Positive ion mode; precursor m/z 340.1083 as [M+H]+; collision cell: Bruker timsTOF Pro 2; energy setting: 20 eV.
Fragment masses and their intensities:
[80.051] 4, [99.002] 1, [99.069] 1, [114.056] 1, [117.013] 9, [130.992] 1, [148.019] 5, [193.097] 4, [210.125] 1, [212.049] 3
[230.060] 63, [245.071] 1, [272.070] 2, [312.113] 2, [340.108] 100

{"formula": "C13H17N5O4S", "smiles": "c1nc(S(=O)(=O)NCC2CCC(c3nc(C4CC4)no3)O2)c[nH]1"}
